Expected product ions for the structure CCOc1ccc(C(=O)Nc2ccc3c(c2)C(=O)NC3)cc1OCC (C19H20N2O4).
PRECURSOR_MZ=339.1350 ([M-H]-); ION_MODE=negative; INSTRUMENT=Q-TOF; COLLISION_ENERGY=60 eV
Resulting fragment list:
above 30% of base peak at m/z 105.022	173.036 [C9H5N2O2-].
5-30% at m/z 79.019	107.014	147.056 [C8H7N2O-]	149.011	223.051	236.059 [C14H8N2O2-]	252.055 [C14H8N2O3-]	265.063 [C15H9N2O3-]	280.052	281.057 [C15H9N2O4-].
CCS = 192.9
